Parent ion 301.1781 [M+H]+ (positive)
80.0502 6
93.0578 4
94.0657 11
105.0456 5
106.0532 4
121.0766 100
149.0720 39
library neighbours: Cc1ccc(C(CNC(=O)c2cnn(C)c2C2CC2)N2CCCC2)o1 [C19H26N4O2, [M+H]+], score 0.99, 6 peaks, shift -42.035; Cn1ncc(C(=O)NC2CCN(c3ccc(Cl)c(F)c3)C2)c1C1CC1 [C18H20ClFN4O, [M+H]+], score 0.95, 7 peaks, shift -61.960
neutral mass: 300.1699
formula: C15H20N6O
fragments: 149.0720 C8H9N2O+; 121.0766 C7H9N2+; 106.0532 C6H6N2+; 105.0456 C6H5N2+; 93.0578 C6H7N+
smiles: Cc1nnc(CNC(=O)c2cnn(C)c2C2CC2)n1C1CC1
instrument: Bruker timsTOF Pro 2
collision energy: 40 eV
